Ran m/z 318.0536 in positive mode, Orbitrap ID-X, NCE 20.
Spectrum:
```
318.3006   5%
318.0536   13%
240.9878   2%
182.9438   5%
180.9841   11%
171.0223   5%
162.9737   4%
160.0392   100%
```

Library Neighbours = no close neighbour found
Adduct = [M+H]+
Candidate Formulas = C9H12ClN7O2S (+0.5 ppm), C14H11N3O4S (-2.2 ppm), C14H14ClF2NOS (+3.3 ppm), C7H13F5NO5P (+3.7 ppm), C8H16ClN3O6S (+4.7 ppm); 35 CHNOPSFCl formulas within 5 ppm
Formula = C14H11N3O4S
Groups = imide, thioether, benzene ring, pyrimidine
Smiles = O=C1c2ccccc2C(=O)N1CSCc1cc(=O)[nH]c(=O)[nH]1
